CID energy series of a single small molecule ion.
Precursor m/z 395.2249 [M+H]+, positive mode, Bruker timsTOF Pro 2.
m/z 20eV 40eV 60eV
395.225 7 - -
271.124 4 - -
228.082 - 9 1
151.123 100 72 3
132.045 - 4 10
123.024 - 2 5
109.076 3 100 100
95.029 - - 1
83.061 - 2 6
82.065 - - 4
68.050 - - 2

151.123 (C9H15N2+) is most intense at low collision energy but is overtaken by 109.076 (C6H9N2+) at high collision energy.
fragments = 151.123 C9H15N2+, 109.076 C6H9N2+
formula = C23H27FN4O
smiles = Cc1c(C(C)NCc2cccc(NC(=O)c3ccc(F)cc3)c2)cnn1C(C)C
name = 4-fluoro-N-{3-[({1-[5-methyl-1-(propan-2-yl)-1H-pyrazol-4-yl]ethyl}amino)methyl]phenyl}benzamide
